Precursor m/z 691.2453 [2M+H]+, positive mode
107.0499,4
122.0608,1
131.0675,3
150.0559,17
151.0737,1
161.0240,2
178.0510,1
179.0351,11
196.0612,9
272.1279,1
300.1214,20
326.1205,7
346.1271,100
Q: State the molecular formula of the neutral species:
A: C16H18F3NO4
Q: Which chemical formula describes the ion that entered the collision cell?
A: C32H37F6N2O8+
Q: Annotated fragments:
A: 131.0675 C7H9F2+
Q: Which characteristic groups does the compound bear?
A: carboxylic acid; amide; benzene ring; trifluoromethyl
Q: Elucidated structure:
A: O=C(O)COc1cccc(C(=O)NC2CCCCC2C(F)(F)F)c1
Q: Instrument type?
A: Bruker timsTOF Pro 2
Q: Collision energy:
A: 60 eV
Q: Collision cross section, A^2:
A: 243.3
